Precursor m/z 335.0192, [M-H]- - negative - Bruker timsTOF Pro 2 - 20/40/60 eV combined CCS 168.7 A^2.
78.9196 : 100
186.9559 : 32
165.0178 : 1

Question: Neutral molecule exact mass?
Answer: 336.0274
Question: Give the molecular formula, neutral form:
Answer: C15H14BrFN2O
Question: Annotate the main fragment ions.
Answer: 186.9559 C7H5BrF-, 78.9196 Br-
Question: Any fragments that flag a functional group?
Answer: 78.9196 = bromide
Question: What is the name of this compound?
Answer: 2-(2-bromo-4-fluorophenyl)-N-[1-(pyridin-3-yl)ethyl]acetamide
Question: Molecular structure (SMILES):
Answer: CC(NC(=O)Cc1ccc(F)cc1Br)c1cccnc1
